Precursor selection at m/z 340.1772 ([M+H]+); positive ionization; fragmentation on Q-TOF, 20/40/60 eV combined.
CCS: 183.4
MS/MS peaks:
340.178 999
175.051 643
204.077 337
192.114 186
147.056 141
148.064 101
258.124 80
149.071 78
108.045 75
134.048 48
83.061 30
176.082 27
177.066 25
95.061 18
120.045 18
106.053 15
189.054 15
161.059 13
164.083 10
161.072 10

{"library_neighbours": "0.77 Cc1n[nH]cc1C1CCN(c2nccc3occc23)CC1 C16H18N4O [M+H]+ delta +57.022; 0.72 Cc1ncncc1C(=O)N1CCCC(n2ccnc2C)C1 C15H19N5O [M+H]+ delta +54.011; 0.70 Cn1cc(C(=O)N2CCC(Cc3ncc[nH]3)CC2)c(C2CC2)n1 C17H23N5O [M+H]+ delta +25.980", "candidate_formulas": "C10H23ClFN9O (+0.3 ppm), C15H30FNO2S2 (-0.8 ppm), C18H21N5O2 (+1.2 ppm), C17H26ClN3O2 (-4.2 ppm); 33 CHNOPSFCl formulas within 10 ppm", "formula": "C18H21N5O2", "fragments": "204.077 C10H10N3O2+; 192.114 C10H14N3O+; 175.051 C9H7N2O2+", "groups": "amide, methoxy, pyridine, piperidine, imidazole, pyrazole", "smiles": "COc1ccn2c(C(=O)N3CCC(n4ccc(C)n4)CC3)cnc2c1"}
